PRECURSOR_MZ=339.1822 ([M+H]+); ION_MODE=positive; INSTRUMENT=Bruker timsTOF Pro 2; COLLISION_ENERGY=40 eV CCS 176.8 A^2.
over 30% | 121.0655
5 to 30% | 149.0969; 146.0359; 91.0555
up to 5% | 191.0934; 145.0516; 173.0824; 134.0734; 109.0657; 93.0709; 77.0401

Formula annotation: C19H22N4O2
Inferred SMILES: n1c(C(=O)N(CC)C(C)Cc2ccc(OC)cc2)cn2cccnc12
